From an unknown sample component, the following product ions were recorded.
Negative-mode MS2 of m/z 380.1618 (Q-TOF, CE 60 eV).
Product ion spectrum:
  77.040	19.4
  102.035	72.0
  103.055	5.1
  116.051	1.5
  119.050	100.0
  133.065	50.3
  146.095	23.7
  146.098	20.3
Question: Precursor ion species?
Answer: [M+HCOO]-
Question: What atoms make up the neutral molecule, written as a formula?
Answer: C20H21N3O2
Question: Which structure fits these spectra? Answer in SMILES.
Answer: CC1(c2ccccc2)CN(C(=O)NCc2cccc(C#N)c2)CCO1
